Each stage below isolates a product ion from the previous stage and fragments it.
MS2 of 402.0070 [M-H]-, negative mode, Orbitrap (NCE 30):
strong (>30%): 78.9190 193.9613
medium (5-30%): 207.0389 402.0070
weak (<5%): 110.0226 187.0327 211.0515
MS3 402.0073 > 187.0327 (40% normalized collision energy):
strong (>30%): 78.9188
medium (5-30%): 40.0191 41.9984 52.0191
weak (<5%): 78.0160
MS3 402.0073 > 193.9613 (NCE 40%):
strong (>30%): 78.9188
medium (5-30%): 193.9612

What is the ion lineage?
C15H12BrF3N3O2- -(C8H7BrFN)-> C7H5F2N2O2-
C15H12BrF3N3O2- -(C7H7F3N2O2)-> C8H5BrN-
Question: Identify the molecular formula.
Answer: C15H13BrF3N3O2
Question: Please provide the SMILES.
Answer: O=C(NC1CCN(CC(F)(F)F)C1=O)c1[nH]c2ccccc2c1Br
Question: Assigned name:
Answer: 3-bromo-N-[2-oxo-1-(2,2,2-trifluoroethyl)pyrrolidin-3-yl]-1H-indole-2-carboxamide
